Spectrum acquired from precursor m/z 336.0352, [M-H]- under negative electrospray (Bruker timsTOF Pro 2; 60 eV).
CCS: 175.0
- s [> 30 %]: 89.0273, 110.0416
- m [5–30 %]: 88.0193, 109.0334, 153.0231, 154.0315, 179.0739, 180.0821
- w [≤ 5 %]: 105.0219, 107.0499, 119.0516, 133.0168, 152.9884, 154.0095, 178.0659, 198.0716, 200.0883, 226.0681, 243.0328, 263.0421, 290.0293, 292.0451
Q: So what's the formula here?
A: C15H12FNO5S
Q: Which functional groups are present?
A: carboxylic acid, aniline nitrogen, sulfonamide, benzene ring, aryl fluoride
Q: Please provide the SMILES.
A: O=C(O)c1ccc(NS(=O)(=O)c2ccc3c(c2)COC3)c(F)c1
Q: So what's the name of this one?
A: 4-(1,3-dihydro-2-benzofuran-5-sulfonamido)-3-fluorobenzoic acid
